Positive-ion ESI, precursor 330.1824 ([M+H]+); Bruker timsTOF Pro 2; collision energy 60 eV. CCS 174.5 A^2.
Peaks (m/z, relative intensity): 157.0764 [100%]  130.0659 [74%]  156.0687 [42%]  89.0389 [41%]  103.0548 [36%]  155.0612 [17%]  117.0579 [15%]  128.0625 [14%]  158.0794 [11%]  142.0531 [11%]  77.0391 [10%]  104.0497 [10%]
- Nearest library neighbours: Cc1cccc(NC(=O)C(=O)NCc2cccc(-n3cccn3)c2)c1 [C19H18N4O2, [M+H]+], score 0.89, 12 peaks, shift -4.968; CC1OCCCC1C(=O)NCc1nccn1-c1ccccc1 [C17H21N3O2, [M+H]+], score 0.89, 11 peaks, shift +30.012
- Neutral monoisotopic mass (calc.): 329.1739
- Which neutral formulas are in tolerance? C17H28ClNO3 (-2.0 ppm), C18H23N3O3 (+3.6 ppm), C13H21F2N7O (-7.4 ppm); 34 CHNOPSFCl formulas within 10 ppm
- Determine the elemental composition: C18H23N3O3
- Major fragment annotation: 157.0764 C10H9N2+, 156.0687 C10H8N2+, 130.0659 C9H8N+, 103.0548 C8H7+, 89.0389 C7H5+
- Output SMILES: C1CN(Cc2cccc(-n3cccn3)c2)CCC1C(O)C(=O)OC
